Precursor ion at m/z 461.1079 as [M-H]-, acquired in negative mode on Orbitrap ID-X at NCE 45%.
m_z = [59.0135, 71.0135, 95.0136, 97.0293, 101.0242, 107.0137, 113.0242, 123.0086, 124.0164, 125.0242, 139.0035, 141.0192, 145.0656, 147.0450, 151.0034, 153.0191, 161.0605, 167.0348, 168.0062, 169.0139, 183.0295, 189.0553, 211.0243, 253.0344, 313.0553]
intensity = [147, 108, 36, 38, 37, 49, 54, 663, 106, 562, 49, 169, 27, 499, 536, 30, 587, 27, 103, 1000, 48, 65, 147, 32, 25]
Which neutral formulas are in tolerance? C13H19ClF4N8O4 (-0.5 ppm), C22H22O11 (-2.2 ppm), C32H15FN2O (-3.6 ppm), C21H20ClF5N2O2 (+4.0 ppm); 187 CHNOPSFCl formulas within 5 ppm. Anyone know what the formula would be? C22H22O11. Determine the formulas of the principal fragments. 169.0139 C7H5O5-; 161.0605 C10H9O2-; 123.0086 C6H3O3-. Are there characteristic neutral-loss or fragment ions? 169.0139 = gallate; 59.0135 = acetate or sugar cross-ring ion. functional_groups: ester, phenol, alcohol, glycoside, benzene ring. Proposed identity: 1-O-Galloyl-6-O-cinnamoylglucose. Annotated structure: Oc1c(O)cc(C(=O)OC2OC(COC(=O)C=Cc3ccccc3)C(O)C(O)C2O)cc1O.
